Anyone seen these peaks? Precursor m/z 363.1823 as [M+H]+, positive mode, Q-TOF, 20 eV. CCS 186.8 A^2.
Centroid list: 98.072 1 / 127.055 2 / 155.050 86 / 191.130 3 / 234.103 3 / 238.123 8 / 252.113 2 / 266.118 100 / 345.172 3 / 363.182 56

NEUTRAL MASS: 362.1743
PRECURSOR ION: C21H23N4O2+
FRAGMENTS: 266.118 C17H16NO2+, 238.123 C16H16NO+, 191.130 C10H15N4+, 155.050 C11H7O+
FORMULA: C21H22N4O2
RDBE: 13
GROUPS: amide; benzene ring; piperidine; pyrazole
NAME: N-(1-methyl-1H-pyrazol-3-yl)-1-(naphthalene-1-carbonyl)piperidine-3-carboxamide
SMILES: Cn1ccc(NC(=O)C2CCCN(C(=O)c3cccc4ccccc34)C2)n1
